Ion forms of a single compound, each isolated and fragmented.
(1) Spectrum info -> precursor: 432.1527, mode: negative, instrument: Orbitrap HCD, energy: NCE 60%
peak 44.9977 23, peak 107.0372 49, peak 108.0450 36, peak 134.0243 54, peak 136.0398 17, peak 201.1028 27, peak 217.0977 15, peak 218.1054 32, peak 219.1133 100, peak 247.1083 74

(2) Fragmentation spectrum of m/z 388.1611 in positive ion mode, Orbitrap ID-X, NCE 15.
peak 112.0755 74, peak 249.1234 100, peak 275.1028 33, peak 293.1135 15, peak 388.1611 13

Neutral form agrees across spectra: 387.1545 from 432.1527 as [M+HCOO]-; 387.1538 from 388.1611 as [M+H]+.
1. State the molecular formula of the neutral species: C18H21N5O5
2. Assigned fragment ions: from the [M+H]+ precursor, 275.1028 C14H15N2O4+, 249.1234 C13H17N2O3+, 112.0755 C6H10NO+
3. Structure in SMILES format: Cc1noc(CNC(=O)N2CCC(C(=O)Nc3ccc4c(c3)OCO4)CC2)n1
